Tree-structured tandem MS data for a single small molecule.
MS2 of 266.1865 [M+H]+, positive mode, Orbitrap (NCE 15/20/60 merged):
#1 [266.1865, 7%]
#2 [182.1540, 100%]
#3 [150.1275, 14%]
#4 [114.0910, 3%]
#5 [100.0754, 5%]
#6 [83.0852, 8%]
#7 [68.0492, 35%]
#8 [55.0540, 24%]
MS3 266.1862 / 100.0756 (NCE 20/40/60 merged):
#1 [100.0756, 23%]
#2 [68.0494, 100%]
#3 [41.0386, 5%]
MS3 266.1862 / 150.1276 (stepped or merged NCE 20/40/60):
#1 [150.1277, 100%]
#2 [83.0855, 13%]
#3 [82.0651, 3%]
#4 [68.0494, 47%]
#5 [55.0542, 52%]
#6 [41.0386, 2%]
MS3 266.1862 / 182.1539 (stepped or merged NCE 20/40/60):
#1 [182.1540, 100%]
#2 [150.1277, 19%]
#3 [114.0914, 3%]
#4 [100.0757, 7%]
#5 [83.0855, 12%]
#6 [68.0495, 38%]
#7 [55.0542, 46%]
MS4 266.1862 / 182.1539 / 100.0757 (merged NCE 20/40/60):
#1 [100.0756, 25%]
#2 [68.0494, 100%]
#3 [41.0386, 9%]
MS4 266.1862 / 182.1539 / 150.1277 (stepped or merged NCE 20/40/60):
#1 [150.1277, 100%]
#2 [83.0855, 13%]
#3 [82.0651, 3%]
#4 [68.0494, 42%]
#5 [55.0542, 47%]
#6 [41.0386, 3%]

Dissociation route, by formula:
C14H24N3O2+, minus C9H14N2O gives C5H10NO+
C14H24N3O2+, minus C4H8N2O2 gives C10H16N+
C14H24N3O2+, minus C3H4N2O gives C11H20NO+, minus C6H10 gives C5H10NO+
C14H24N3O2+, minus C3H4N2O gives C11H20NO+, minus CH4O gives C10H16N+
Q: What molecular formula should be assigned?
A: C14H23N3O2
Q: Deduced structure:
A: COC1CC(c2nnc(C)o2)N(CC2CCCC2)C1
